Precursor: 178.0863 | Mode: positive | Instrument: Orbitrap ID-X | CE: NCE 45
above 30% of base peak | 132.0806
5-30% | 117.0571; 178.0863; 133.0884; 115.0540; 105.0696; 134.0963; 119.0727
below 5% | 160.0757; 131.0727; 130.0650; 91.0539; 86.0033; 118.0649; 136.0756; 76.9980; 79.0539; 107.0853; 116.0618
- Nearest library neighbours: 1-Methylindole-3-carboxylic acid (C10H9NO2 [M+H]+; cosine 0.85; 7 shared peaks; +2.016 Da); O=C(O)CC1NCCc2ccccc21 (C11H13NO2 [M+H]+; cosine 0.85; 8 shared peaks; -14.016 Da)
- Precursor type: [M+H]+
- Which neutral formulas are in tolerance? C10H11NO2 (+0.3 ppm)
- What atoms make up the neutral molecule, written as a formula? C10H11NO2
- Neutral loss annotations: CH2O2 (formic acid (or H2O + CO)) to 132.0806
- Structure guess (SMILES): O=C(O)Cc1ccc2c(c1)NCC2
